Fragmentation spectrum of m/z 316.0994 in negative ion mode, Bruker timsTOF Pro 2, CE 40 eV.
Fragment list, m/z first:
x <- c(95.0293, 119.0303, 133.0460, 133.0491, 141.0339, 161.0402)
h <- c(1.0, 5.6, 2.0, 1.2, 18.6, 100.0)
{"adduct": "[M-H]-", "neutral_mass": "317.1063", "precursor_ion": "C17H15FNO4-", "fragments": "141.0339 C10H5O-", "formula": "C17H16FNO4", "rdbe": "10", "groups": "carboxylic acid; amide; benzene ring; pyrrolidine; furan; aryl fluoride", "smiles": "CC1(C(=O)O)CCN(C(=O)c2ccc(-c3ccc(F)cc3)o2)C1", "name": "1-[5-(4-fluorophenyl)furan-2-carbonyl]-3-methylpyrrolidine-3-carboxylic acid"}
